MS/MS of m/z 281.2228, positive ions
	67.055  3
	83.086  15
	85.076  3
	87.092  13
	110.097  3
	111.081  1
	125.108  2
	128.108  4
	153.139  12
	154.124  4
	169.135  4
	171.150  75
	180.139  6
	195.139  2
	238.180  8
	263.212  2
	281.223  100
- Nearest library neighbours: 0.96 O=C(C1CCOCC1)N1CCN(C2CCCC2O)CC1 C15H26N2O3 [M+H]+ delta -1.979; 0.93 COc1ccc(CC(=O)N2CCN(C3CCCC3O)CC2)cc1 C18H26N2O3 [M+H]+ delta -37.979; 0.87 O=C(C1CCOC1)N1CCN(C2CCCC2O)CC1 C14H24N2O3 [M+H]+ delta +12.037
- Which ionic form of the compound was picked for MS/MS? [M+H]+
- From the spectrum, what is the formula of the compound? C16H28N2O2
- What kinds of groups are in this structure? amide, alcohol, tertiary amine, piperazine
- SMILES: C1CCC(N2CCN(C(=O)CC3CCCC3)CC2)C1O
- Instrument: Bruker timsTOF Pro 2
- Collision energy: stepped 20/40/60 eV
- Collision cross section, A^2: 176.3
